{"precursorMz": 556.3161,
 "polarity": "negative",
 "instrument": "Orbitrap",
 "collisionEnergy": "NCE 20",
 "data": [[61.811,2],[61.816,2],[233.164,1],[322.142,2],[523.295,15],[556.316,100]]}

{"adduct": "[M-H]-", "formula": "C34H43N3O4", "smiles": "c1(-c2ccc(CCCC(CC(=O)NO)C(=O)NC(C(=O)NC(C)c3ccccc3)C(C)(C)C)cc2C)ccccc1"}
